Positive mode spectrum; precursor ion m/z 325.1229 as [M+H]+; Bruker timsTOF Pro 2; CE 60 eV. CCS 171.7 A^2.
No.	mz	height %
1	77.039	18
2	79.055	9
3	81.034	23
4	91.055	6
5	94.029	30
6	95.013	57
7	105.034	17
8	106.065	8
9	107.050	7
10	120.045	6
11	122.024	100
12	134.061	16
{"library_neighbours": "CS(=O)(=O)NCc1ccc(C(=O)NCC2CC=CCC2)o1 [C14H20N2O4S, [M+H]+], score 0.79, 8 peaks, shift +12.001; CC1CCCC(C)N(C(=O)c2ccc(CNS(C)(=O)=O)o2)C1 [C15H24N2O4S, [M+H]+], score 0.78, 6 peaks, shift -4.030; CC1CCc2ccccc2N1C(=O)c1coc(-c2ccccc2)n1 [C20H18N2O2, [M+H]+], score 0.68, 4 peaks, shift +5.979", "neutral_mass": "324.1144", "formula": "C15H20N2O4S", "precursor_ion": "C15H21N2O4S+", "fragments": "122.024 C6H4NO2+; 95.013 C5H3O2+; 94.029 C5H4NO+; 81.034 C5H5O+; 77.039 C6H5+", "groups": "amide; sulfonamide; furan; alkyne", "name": "N-cyclopentyl-5-(methanesulfonamidomethyl)-N-(prop-2-yn-1-yl)furan-2-carboxamide", "smiles": "C#CCN(C(=O)c1ccc(CNS(C)(=O)=O)o1)C1CCCC1"}
